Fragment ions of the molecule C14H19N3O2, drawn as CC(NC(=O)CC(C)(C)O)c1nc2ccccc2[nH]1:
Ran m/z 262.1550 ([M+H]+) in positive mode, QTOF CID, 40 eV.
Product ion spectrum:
strong (>30%): 145.077
medium (5-30%): 92.050
weak (<5%): 119.061
